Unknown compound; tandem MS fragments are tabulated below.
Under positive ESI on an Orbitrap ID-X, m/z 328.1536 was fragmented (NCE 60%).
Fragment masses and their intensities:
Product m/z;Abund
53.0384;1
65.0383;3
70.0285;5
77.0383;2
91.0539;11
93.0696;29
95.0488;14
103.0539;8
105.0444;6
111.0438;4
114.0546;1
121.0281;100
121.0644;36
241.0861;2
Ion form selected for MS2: [M+H]+. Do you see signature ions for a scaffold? 77.0383 = phenyl. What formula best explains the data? C19H21NO4. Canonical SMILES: O=C(c1ccc(OCCOc2ccccc2)cc1)N1CCOCC1. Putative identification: 4-[4-(2-phenoxyethoxy)benzoyl]morpholine.
